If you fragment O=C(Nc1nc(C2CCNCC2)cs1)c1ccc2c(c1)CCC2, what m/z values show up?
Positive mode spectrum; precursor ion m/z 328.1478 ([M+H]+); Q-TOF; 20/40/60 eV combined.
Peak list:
328.149 [1000] (C18H22N3OS+)
145.066 [784] (C10H9O+)
117.071 [227] (C9H9+)
115.055 [172] (C9H7+)
91.055 [67] (C7H7+)
Collision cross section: 185.7
